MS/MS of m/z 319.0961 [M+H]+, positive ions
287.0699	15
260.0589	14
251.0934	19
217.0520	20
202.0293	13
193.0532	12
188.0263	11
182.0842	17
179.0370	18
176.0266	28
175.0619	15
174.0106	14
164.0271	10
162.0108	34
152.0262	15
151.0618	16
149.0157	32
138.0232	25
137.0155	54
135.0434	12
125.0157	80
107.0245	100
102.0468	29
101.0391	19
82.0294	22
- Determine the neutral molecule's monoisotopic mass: 318.0884
- Possible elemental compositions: C15H15ClN4O2 (+1.5 ppm), C15H17F3O2S (-4.1 ppm), C10H15FN6O3S (-7.0 ppm); 77 CHNOPSFCl formulas within 10 ppm
- what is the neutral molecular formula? C15H15ClN4O2
- What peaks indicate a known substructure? 125.0157 = chlorobenzyl
- Connectivity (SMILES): COC(CNc1ncnc2onc(C)c12)c1ccc(Cl)cc1
- Instrument: Bruker timsTOF Pro 2
- CE: 40 eV
- Collision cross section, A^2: 173.3
